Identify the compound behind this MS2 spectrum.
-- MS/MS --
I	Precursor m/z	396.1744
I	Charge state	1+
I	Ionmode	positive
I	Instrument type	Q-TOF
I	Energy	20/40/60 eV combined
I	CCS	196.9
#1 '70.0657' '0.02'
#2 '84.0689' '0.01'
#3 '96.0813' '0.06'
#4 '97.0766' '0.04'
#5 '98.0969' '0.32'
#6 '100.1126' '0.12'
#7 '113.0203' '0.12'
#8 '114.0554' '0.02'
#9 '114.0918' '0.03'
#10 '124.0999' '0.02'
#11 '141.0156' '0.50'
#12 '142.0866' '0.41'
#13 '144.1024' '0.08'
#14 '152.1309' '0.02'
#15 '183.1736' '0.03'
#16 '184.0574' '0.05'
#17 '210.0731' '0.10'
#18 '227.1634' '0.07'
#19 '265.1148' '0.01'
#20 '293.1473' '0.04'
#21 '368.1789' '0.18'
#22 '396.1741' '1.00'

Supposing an [M+H]+ ion, M works out to 396.1744 - 1.0073 = 395.1671 Da.
Q: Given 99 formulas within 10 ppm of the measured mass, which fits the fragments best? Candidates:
C16H24F3N3O5 +0.8 ppm, 93%
C12H23F2N9O2S +2.0 ppm, 98%
C14H29N5O4S2 +2.6 ppm, 99%
C19H23F2N3O4 +3.7 ppm, 99%
Fragment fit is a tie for C19H23F2N3O4 and C14H29N5O4S2. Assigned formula C19H23F2N3O4 (+3.7 ppm, RDBE 9).
Key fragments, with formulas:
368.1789 C18H24F2N3O3+, loss of carbon monoxide (CO)
142.0866 C7H12NO2+, loss of C12H12F2N2O2
141.0156 C7H3F2O+, loss of C12H21N3O3
113.0203 C6H3F2+, loss of C13H21N3O4
98.0969 C6H12N+, loss of C13H12F2N2O4
With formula C19H23F2N3O4, the structure that explains the spectrum is O=C(O)CN1CCCCC(N2CCN(C(=O)c3ccc(F)c(F)c3)CC2)C1=O.
Isomeric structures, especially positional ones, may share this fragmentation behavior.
